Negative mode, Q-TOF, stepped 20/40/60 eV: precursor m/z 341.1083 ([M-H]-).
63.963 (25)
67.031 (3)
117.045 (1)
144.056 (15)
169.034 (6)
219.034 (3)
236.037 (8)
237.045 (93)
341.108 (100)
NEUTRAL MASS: 342.1150
FORMULA: C17H18N4O2S
PRECURSOR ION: C17H17N4O2S-
SMILES: Cc1ccccc1CS(=O)(=O)NCc1ccc(-n2cccn2)nc1
